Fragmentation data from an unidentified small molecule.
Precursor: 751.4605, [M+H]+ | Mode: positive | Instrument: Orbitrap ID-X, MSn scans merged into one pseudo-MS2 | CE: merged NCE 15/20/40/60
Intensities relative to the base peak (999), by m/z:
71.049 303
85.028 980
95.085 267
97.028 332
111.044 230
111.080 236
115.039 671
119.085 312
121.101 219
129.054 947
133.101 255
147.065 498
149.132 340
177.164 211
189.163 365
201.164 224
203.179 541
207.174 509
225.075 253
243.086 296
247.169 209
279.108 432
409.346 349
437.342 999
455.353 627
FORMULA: C41H66O12
SMILES: O(C1OCC(O)C(O)C1OC1OC(C)C(O)C(O)C1O)C1CCC2(C)C(CCC3(C)C2CC=C2C4CC(C)(C)CCC4(C(=O)O)CCC23C)C1(C)CO
NAME: alpha-Hederin
REPORTED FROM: Hedera helix, Kalopanax septemlobus, Hedera taurica, among others
